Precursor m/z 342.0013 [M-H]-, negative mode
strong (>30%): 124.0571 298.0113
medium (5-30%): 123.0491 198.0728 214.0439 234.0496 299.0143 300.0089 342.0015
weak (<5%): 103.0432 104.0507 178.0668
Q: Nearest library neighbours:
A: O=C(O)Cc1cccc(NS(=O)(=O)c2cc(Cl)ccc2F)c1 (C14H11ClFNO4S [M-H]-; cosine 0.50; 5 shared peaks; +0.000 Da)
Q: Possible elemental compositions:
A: C9H8F3N3O6S (0.0 ppm), C14H11ClFNO4S (+1.3 ppm), C11H8F2N5O2PS (-5.4 ppm); 109 CHNOPSFCl formulas within 10 ppm
Q: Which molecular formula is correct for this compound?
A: C14H11ClFNO4S
Q: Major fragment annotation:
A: 298.0113 C13H10ClFNO2S-, 124.0571 C7H7FN-, 123.0491 C7H6FN-
Q: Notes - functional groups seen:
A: carboxylic acid; aniline nitrogen; sulfonamide; benzene ring; aryl fluoride; aryl chloride
Q: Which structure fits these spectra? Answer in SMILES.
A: Cc1ccc(NS(=O)(=O)c2ccc(C(=O)O)cc2Cl)c(F)c1
Q: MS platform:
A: Bruker timsTOF Pro 2
Q: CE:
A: 20/40/60 eV combined
Q: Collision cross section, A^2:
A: 174.1
